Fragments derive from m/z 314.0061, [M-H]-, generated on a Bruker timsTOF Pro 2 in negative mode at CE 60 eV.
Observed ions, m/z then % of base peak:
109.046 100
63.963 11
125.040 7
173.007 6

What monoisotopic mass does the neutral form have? 315.0132. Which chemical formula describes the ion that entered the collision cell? C13H10ClFNO3S-. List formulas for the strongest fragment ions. 109.046 C7H6F-, 63.963 O2S-. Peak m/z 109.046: C7H6F-. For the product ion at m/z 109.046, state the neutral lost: C6H4ClNO3S. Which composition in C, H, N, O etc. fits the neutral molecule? C13H11ClFNO3S. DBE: 8. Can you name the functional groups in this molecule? phenol, aniline nitrogen, sulfonamide, benzene ring, aryl fluoride, aryl chloride. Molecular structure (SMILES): N(c1cc(Cl)ccc1O)S(=O)(=O)c1ccc(F)c(C)c1.
